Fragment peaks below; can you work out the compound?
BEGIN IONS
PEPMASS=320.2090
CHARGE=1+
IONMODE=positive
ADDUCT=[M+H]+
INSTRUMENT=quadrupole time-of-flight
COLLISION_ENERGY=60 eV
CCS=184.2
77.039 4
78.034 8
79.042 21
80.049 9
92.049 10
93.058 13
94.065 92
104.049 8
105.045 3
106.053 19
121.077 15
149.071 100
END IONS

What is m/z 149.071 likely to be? C8H9N2O+. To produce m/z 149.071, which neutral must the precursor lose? C8H17N3O. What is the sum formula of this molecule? C16H25N5O2. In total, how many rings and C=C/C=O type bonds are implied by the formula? 7. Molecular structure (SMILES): CNC(=O)CN1CCC(NC(=O)c2ccc(N(C)C)nc2)CC1.
